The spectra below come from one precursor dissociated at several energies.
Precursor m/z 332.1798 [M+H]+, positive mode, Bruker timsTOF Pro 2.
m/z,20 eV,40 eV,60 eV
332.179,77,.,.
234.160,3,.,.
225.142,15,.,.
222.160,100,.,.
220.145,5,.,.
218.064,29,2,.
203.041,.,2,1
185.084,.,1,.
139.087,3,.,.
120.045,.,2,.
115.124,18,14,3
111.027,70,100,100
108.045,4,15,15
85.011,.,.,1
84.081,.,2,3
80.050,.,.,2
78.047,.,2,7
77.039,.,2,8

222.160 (C12H20N3O+) rules the low-energy spectrum, and 111.027 (C6H7S+) rules the high-energy one.
Q: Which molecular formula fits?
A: C18H25N3OS
Q: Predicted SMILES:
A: C1C(CN(C)C(=O)c2c[nH]cc2C)CCN1Cc1ccc(C)s1
